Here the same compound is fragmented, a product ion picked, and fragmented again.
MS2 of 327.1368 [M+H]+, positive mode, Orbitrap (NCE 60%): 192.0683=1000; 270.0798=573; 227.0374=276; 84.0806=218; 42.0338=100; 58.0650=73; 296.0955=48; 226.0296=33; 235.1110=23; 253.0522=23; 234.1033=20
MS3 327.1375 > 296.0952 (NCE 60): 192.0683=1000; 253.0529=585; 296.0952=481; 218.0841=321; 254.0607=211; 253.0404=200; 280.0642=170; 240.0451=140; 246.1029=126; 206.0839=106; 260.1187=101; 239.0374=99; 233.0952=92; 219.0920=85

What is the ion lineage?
C18H20ClN4+ -(CH5N)-> C17H15ClN3+
State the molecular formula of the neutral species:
C18H19ClN4
Inferred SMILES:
CN1CCN(C2=Nc3cc(Cl)ccc3Nc3ccccc32)CC1
Compound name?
clozapine
